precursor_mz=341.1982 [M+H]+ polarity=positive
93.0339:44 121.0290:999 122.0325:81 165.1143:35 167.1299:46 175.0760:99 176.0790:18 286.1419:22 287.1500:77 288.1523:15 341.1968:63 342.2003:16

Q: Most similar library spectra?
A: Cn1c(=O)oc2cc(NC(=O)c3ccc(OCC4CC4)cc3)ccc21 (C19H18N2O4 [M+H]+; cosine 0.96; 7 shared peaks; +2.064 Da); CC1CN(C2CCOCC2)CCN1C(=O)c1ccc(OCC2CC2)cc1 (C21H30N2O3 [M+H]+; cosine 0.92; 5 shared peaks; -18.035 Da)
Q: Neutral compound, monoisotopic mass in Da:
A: 340.1899
Q: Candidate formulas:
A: C11H26ClFN8O (+2.1 ppm), C19H24N4O2 (+2.9 ppm), C24H24N2 (-8.9 ppm); 36 CHNOPSFCl formulas within 10 ppm
Q: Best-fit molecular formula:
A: C19H24N4O2
Q: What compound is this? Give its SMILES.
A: CC(C)c1nnc2n1CCN(C(=O)c1ccc(OCC3CC3)cc1)C2
Q: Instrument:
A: Bruker timsTOF Pro 2
Q: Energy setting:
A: 40 eV
Q: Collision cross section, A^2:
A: 193.9
